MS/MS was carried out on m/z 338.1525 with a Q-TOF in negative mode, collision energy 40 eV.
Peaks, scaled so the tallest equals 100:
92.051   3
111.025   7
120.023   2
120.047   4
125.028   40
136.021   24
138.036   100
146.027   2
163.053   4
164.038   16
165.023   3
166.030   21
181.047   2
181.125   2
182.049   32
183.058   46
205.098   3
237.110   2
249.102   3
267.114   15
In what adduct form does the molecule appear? [M-H]-. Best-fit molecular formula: C16H22FN3O4. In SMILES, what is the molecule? CCNC(=O)NC(=O)CNc1cc(F)ccc1OCC1CCCO1.
